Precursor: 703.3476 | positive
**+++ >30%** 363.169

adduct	[2M+Na]+
formula	C20H24N2O3
instrument	Bruker timsTOF Pro 2
collision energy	20 eV
ccs	259.7
